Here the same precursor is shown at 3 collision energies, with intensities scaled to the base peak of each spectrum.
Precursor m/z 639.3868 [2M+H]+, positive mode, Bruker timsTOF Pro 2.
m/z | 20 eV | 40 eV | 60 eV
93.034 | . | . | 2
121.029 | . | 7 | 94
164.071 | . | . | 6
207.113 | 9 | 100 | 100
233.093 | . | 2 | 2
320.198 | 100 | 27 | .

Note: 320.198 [C17H26N3O3+] is the top peak at low CE, replaced by 207.113 [C11H15N2O2+] once the energy is high.
Fragments: 320.198 C17H26N3O3+, 207.113 C11H15N2O2+, 121.029 C7H5O2+
Formula: C17H25N3O3
Smiles: CC(C)(C)CNC(=O)N1CCN(C(=O)c2cccc(O)c2)CC1
